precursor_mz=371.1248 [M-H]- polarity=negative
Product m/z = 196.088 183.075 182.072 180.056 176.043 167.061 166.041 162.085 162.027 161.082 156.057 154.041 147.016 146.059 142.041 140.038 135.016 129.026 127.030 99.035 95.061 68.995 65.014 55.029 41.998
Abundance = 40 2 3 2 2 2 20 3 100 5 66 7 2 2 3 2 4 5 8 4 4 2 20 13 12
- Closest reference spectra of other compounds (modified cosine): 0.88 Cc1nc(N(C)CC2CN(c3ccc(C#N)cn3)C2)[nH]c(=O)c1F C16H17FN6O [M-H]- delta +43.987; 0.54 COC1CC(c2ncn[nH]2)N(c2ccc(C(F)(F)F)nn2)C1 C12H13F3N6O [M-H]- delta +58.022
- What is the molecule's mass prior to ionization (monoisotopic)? 372.1322
- Suggest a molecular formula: C15H16F4N6O
- Assign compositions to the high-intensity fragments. 156.057 C9H6N3-; 127.030 C8H3N2-; 41.998 CNO-
- Connectivity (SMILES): c1(N2CC(CN(C)c3nc(C)c(F)c(=O)[nH]3)C2)cc(C(F)(F)F)ncn1
- MS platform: Orbitrap ID-X
- CE: NCE 60
